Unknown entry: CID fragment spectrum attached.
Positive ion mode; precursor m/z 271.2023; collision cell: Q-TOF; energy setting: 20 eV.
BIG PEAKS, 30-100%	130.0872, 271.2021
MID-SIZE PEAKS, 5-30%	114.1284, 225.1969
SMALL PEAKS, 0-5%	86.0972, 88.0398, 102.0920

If [M+H]+ is correct, the neutral compound is 271.2023 - 1.0073 = 270.1950 Da.
Within 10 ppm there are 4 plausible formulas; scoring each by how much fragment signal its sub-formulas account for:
C14H26N2O3 +2.5 ppm, 100%
C12H23FN6 -6.7 ppm, 24%
C14H26F4 -7.6 ppm, 0%
C7H23FN8O2 +8.2 ppm, 26%
Looks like C14H26N2O3 is the answer: fragments fit, +2.5 ppm, RDBE 3.
With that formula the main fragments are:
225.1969 C13H25N2O+, loss of formic acid (or H2O + CO) (CH2O2)
130.0872 C6H12NO2+, loss of C8H15NO
114.1284 C7H16N+, loss of C7H11NO3
102.0920 C5H12NO+, loss of C9H15NO2
Which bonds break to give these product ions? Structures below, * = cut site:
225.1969 *CN(CCC)CC(=O)N1CC(C)CC(C)C1
130.0872 *CN(CCC)CC(=O)O
114.1284 *N1CC(C)CC(C)C1
Pretty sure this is CCCN(CC(=O)O)CC(=O)N1CC(C)CC(C)C1 - formula checks out as C14H26N2O3.
